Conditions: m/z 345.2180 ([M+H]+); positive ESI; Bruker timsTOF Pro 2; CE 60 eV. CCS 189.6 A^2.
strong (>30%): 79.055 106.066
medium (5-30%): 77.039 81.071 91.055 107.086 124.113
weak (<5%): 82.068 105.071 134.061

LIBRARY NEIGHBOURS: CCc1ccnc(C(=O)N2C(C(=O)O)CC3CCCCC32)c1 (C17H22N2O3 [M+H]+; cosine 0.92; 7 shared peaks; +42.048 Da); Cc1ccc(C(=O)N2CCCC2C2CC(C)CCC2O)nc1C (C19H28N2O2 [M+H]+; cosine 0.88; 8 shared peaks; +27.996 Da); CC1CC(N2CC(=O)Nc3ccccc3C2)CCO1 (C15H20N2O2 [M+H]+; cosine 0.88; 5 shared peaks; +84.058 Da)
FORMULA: C20H28N2O3
SMILES: O=C(C)Nc1ccc(CC(=O)NC2CC(OCC)C23CCCC3)cc1
